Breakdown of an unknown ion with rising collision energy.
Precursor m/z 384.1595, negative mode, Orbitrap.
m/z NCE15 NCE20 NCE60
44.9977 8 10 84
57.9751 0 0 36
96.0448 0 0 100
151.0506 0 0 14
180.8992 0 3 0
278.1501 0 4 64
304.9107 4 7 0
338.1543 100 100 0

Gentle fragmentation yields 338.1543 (C16H24N3O3S-) as the main ion, while stronger fragmentation makes 96.0448 (C5H6NO-) the main ion.
{"adduct": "[M+HCOO]-", "fragments": "338.1543 C16H24N3O3S-; 278.1501 C14H20N3O3-; 151.0506 C7H7N2O2-; 96.0448 C5H6NO-", "formula": "C16H25N3O3S", "smiles": "Cc1noc(C)c1C(=O)NCC1(N2CCSCC2)CCOCC1"}
